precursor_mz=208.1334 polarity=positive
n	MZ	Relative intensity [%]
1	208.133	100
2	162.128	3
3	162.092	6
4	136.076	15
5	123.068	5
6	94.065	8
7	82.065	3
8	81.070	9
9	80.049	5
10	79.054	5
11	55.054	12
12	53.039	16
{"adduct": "[M+H]+", "formula": "C12H17NO2", "fragments": "162.092 C10H12NO+, 136.076 C8H10NO+, 123.068 C7H9NO+, 94.065 C6H8N+, 81.070 C6H9+, 80.049 C5H6N+, 55.054 C4H7+, 53.039 C4H5+", "class": "Hydropyridines", "name": "Ciclopirox", "smiles": "Cc1cc(C2CCCCC2)n(O)c(=O)c1", "instrument": "Orbitrap ID-X", "collision_energy": "stepped or merged NCE 20/45/60"}
